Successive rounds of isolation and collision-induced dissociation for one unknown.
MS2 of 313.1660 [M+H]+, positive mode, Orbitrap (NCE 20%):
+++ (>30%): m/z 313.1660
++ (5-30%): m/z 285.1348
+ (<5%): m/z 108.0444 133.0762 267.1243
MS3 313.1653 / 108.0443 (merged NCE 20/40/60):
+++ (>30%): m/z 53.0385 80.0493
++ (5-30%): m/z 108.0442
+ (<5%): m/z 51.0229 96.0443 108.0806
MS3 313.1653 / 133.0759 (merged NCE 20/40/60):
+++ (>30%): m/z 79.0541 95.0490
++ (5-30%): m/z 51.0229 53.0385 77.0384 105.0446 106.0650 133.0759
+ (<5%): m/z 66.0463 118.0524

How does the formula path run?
C17H21N4O2+, minus C11H15N3O gives C6H6NO+
C17H21N4O2+, minus C9H12N2O2 gives C8H9N2+
MolecularFormula: C17H20N4O2
Predicted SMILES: CCOc1cc(CNC(=O)c2ncnc3c2CCCC3)ccn1
